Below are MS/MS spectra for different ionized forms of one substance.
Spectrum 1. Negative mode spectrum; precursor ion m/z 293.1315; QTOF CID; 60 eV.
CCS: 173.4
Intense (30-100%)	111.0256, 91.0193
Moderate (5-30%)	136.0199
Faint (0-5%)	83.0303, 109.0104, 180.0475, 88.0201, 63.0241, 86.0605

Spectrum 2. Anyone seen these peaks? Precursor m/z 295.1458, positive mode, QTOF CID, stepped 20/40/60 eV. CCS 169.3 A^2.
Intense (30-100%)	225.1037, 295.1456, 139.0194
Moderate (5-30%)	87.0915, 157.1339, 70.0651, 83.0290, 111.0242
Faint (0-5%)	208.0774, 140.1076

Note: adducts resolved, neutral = 294.1388 from 293.1315 as [M-H]-, 294.1385 from 295.1458 as [M+H]+.
Question: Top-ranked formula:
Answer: C15H19FN2O3
Question: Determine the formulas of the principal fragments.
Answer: from the [M-H]- precursor, 136.0199 C7H3FNO-; 111.0256 C6H4FO-; 91.0193 C6H3O-
Question: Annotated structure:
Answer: CC(C)C(=O)N1CCC(NC(=O)c2cc(F)ccc2O)C1
